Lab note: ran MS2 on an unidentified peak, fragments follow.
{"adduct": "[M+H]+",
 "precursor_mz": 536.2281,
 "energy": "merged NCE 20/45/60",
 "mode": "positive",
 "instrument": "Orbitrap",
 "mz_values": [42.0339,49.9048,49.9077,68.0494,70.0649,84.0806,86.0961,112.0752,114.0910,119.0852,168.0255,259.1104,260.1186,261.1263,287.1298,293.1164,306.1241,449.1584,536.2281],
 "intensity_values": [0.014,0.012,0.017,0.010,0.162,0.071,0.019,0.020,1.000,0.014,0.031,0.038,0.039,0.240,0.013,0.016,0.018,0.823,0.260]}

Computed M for [M+H]+: 536.2281 - 1.0073 = 535.2208
Elemental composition C29H28F3N5O2 (+2.5 ppm, RDBE 17), picked from 167 formulas within 5 ppm.
Key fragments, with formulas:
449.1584 C25H20F3N4O+, loss of morpholine (C4H9NO)
260.1186 C17H14N3+, loss of C12H15F3N2O2
168.0255 C8H4F2NO+, loss of C21H25FN4O
114.0910 C6H12NO+, loss of C23H17F3N4O
84.0806 C5H10N+, loss of C24H19F3N4O2
70.0649 C4H8N+, loss of C25H21F3N4O2
Here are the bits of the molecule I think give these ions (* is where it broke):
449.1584 *CCNc1ncc2cc(-c3cc(C(=O)Nc4cccc(C(F)(F)F)c4)ccc3C)ccc2n1
260.1186 *CCNc1ncc2cc(-c3cc(*)ccc3C)ccc2n1
114.0910 *CCN1CCOCC1
The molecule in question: AMG-47a (C29H28F3N5O2), SMILES Cc1ccc(C(=O)Nc2cccc(C(F)(F)F)c2)cc1-c1ccc2nc(NCCN3CCOCC3)ncc2c1.
